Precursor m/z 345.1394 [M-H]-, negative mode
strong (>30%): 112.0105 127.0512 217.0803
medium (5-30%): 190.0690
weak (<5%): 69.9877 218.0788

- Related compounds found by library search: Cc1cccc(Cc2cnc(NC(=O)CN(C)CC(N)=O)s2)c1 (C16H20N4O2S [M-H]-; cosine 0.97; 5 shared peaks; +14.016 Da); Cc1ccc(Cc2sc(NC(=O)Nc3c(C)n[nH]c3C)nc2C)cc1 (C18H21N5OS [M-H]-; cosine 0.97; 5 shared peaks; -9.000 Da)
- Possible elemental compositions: C18H28Cl2O2 (+0.1 ppm), C17H22N4O2S (+1.0 ppm), C9H18F4N8O2 (-6.4 ppm), C13H28ClFN2O3S (-7.6 ppm); 68 CHNOPSFCl formulas within 10 ppm
- Composition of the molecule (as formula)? C17H22N4O2S
- Composition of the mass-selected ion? C17H21N4O2S-
- For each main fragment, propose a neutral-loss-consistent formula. 217.0803 C12H13N2S-; 127.0512 C5H7N2O2-; 112.0105 C4H4N2S-
- Compute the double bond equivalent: 9
- Output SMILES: CC(=O)NCCNC(=O)Nc1nc(C)c(Cc2cccc(C)c2)s1
- MS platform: Bruker timsTOF Pro 2
- Energy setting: 20/40/60 eV combined
- CCS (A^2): 192.0
